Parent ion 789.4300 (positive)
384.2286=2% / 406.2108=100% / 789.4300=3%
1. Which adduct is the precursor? [2M+Na]+
2. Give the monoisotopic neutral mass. 383.2209
3. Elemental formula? C22H29N3O3
4. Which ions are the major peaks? 406.2108 C22H29N3NaO3+
5. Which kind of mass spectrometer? Bruker timsTOF Pro 2
6. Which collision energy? 20/40/60 eV combined
7. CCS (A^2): 278.4
